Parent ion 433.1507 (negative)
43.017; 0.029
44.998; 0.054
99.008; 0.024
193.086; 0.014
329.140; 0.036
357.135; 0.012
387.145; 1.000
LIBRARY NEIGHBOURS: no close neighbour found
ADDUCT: [M+HCOO]-
FORMULA: C21H24O7
NEUTRAL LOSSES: CH2O2 (formic acid from the adduct) to 387.145
CLASS: Lignans, neolignans and related compounds > Furanoid lignans
NP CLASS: Shikimates and Phenylpropanoids; Lignans
NAME: Trachelogenin
SMILES: COc1cc(CC2(O)C(=O)OCC2Cc2ccc(OC)c(OC)c2)ccc1O
INSTRUMENT: Orbitrap ID-X
COLLISION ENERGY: NCE 20%
